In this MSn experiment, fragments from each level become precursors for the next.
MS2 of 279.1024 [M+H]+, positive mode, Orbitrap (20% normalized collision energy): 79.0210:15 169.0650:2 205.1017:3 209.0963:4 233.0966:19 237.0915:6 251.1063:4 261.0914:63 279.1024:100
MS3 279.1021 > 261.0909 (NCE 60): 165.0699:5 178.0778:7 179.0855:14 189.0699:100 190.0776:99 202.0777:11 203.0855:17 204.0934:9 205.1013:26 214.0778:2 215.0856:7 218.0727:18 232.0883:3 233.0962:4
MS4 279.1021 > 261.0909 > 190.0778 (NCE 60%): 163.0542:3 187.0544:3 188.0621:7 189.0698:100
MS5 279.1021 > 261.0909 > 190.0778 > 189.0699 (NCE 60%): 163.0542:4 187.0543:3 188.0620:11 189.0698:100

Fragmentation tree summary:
C18H15O3+ -(H2O)-> C18H13O2+ -(C3H3O2)-> C15H10+ -(H)-> C15H9+
{"formula": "C18H14O3", "smiles": "Cc1cccc2c3c(ccc12)C1=C(C(=O)C3=O)C(C)CO1", "name": "Dihydrotanshinone I", "main_genus": "Salvia"}
